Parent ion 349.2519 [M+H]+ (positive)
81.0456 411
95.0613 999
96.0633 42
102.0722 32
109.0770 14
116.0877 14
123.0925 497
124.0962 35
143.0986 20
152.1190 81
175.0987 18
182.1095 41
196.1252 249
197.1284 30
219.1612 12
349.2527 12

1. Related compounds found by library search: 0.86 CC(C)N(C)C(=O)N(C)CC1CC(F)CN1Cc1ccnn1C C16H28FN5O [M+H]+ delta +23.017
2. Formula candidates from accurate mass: C20H32F4 (+1.8 ppm), C18H29FN6 (+2.4 ppm), C19H37ClO3 (+4.3 ppm), C18H37O4P (+4.8 ppm), C20H32N2O3 (+9.6 ppm); 14 CHNOPSFCl formulas within 10 ppm
3. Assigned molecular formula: C18H29FN6
4. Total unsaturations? 7
5. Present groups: tertiary amine; pyrrolidine; imidazole; pyrazole
6. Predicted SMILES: CC(C)n1ccnc1CN(C)CC1CC(F)CN1Cc1ccnn1C
7. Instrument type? Bruker timsTOF Pro 2
8. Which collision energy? 40 eV
9. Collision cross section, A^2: 179.0
